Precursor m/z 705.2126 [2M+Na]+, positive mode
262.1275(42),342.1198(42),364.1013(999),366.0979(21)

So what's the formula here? C16H23NO3S2. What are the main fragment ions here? 364.1013 C16H23NNaO3S2+. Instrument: Bruker timsTOF Pro 2. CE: 40 eV. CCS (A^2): 254.6.
